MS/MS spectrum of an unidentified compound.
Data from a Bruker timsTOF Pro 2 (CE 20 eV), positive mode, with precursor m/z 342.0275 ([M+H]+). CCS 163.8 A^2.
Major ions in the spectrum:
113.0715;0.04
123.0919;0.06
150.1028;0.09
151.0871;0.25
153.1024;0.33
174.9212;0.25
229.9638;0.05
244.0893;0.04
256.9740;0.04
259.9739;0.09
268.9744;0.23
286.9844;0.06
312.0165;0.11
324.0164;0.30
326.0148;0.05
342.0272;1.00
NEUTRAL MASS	341.0197
PRECURSOR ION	C13H17BrN3OS+
FRAGMENTS	324.0164 C13H15BrN3S+, 312.0165 C12H15BrN3S+, 174.9212 C5H4BrS+, 153.1024 C8H13N2O+, 151.0871 C8H11N2O+
NEUTRAL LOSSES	H2O (water) to 324.0164; CH2O (formaldehyde) to 312.0165
FORMULA	C13H16BrN3OS
RDBE	7
GROUPS	secondary amine, thiophene, imidazole, aryl bromide
SMILES	c1cnc(C2OCCC2NCc2csc(Br)c2)n1C
